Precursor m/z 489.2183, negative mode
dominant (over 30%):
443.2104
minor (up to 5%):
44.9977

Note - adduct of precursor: [M+HCOO]-
Formula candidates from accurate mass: C23H29F5N2O (+0.2 ppm), C23H32N4O3S (+1.3 ppm), C18H33ClN8OS (+3.2 ppm), C22H36O7S (+4.3 ppm), C23H32F4N2S (-4.8 ppm); 73 CHNOPSFCl formulas within 5 ppm
MolecularFormula: C23H32N4O3S
Can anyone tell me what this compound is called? E3 ligase Ligand 1A
Inferred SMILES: Cc1ncsc1-c1ccc(C(C)NC(=O)C2CC(O)CN2C(=O)C(N)C(C)(C)C)cc1
Which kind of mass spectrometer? Orbitrap ID-X
Which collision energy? NCE 20
